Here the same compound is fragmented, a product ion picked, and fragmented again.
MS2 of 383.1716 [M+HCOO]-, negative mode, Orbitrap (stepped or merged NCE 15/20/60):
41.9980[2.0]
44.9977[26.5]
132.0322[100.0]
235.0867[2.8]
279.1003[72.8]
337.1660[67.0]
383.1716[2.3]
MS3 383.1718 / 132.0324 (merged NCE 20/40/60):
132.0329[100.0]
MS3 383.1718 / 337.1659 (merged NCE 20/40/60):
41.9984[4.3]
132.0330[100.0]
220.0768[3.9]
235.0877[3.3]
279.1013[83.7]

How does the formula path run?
C20H23N4O4-, minus C13H19N2O3 gives C7H4N2O-
C20H23N4O4-, minus CH2O2 gives C19H21N4O2-
Give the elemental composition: C19H22N4O2
SMILES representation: CN(C)Cc1noc2ccc(NC(=O)NCCc3ccccc3)cc12
